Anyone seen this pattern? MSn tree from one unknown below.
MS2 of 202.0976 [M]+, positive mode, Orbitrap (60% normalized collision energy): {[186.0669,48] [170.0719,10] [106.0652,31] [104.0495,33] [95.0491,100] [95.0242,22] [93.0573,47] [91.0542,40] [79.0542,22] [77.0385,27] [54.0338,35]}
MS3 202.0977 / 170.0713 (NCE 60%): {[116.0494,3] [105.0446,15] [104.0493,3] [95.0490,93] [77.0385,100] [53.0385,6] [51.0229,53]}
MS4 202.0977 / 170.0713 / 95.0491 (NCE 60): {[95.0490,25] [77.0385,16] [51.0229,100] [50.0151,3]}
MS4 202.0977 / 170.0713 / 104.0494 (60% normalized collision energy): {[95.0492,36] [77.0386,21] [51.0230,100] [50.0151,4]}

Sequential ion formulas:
C11H12N3O+, minus CH4O gives C10H8N3+
FORMULA: C11H12N3O+
SMILES: COc1cc(N)cn[n+]1-c1ccccc1
NAME: amezinium
